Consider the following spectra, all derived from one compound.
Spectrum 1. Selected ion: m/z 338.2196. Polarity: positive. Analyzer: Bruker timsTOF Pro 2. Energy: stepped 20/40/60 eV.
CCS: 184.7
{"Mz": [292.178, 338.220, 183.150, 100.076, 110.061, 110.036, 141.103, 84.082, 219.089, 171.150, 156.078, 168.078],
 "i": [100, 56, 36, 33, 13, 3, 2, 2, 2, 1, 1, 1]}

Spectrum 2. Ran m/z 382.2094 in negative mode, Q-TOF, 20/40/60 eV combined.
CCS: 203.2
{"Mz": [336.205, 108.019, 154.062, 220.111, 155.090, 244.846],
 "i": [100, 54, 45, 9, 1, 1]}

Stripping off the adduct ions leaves 337.2123 from 338.2196 as [M+H]+; 337.2112 from 382.2094 as [M+HCOO]-.
FORMULA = C16H27N5O3
FRAGMENTS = from the [M+HCOO]- precursor, 336.205 C16H26N5O3-; 220.111 C11H14N3O2-; 154.062 C6H8N3O2-; 108.019 C4H2N3O-
SMILES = O(CC)C(=O)c1ncn(C2CCN(C(=O)N(C)C(C)C)CC2)c1N
